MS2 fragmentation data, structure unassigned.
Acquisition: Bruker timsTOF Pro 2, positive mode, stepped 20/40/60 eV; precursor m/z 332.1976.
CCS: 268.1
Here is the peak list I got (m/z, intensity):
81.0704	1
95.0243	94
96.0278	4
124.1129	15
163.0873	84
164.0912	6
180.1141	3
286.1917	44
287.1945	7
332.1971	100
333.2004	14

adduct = [M+H]+
neutral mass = 331.1896
precursor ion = C18H26N3O3+
fragments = 286.1917 C17H24N3O+, 163.0873 C9H11N2O+, 124.1129 C8H14N+, 95.0243 C4H3N2O+
formula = C18H25N3O3
groups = carboxylic acid, amide, pyrrolidine, pyrazole
smiles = C1CCCC1n1ccc(C(=O)N2C(C(=O)O)CC3CCCCC32)n1
